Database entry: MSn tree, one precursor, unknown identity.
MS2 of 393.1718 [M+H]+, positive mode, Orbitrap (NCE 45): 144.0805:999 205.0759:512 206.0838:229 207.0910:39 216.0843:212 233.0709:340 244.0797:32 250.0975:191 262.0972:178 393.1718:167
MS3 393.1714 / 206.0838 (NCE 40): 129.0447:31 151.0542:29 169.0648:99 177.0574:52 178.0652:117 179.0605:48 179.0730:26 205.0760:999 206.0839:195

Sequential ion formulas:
C25H21N4O+, minus C11H11N2O gives C14H10N2+
formula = C25H20N4O
class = Organoheterocyclic compounds > Quinolines and derivatives > Quinoline carboxamides
smiles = c1cccc2c(CCNC(=O)c3cc(-c4ccncc4)nc4ccccc34)c[nH]c12
